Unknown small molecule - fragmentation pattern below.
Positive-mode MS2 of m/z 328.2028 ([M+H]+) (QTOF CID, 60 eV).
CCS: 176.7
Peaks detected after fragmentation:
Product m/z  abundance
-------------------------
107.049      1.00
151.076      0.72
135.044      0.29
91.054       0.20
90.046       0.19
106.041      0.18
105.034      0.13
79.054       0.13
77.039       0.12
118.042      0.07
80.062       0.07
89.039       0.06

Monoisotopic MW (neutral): 327.1947. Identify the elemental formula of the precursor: C19H26N3O2+. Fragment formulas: 151.076 C9H11O2+; 135.044 C8H7O2+; 107.049 C7H7O+; 105.034 C7H5O+; 91.054 C7H7+; 90.046 C7H6+; 79.054 C6H7+; 77.039 C6H5+. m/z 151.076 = C9H11O2+. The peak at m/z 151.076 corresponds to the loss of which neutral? C10H15N3. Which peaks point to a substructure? 107.049 = hydroxybenzyl; 91.054 = benzyl/tropylium; 77.039 = phenyl. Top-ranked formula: C19H25N3O2. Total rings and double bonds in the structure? 9. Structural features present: methoxy; secondary amine; benzene ring; pyridine; piperidine. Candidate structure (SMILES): COc1ccc(CNC2CCN(c3ccccn3)CC2)cc1OC.
